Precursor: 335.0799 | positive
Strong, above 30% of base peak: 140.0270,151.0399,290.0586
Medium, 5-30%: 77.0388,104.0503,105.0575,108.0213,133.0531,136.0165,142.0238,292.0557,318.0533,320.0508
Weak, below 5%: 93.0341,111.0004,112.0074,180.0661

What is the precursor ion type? [M+H]+
MolecularFormula: C16H15ClN2O4
Are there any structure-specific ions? 77.0388 = phenyl
Contained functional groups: amide, methoxy, benzene ring, aryl chloride
Tentative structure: C(N)(=O)c1cccc(OC)c1OCC(=O)Nc1cccc(Cl)c1
MS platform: Bruker timsTOF Pro 2
Collision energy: stepped 20/40/60 eV
CCS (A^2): 178.8
